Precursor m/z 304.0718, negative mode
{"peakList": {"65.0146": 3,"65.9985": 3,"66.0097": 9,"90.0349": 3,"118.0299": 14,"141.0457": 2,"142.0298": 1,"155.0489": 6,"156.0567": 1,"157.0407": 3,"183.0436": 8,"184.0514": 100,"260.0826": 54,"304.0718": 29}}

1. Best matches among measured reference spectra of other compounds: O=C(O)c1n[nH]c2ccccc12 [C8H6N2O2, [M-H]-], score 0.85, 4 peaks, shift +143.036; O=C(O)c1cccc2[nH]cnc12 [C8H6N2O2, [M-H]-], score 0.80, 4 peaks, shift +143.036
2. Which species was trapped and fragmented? [M-H]-
3. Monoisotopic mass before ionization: 305.0800
4. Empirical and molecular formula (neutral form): C17H11N3O3
5. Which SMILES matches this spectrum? c1ccc(C(=O)O)cc1Nc1ncnc2c1oc1ccccc12
6. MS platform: Orbitrap ID-X, MSn scans merged into one pseudo-MS2
7. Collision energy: stepped or merged NCE 20/40/45/60
